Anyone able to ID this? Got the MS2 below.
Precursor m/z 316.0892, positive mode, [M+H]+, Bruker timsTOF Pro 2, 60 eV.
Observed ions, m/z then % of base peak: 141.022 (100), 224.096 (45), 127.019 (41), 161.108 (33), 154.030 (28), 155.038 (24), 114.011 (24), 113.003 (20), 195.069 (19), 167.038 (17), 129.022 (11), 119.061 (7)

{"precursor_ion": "C13H19ClN3O2S+", "formula": "C13H18ClN3O2S", "groups": "aniline nitrogen; sulfonamide; pyridine; piperidine; aryl chloride", "smiles": "O=S1(=O)CCCN1C1CCN(c2ccncc2Cl)CC1"}
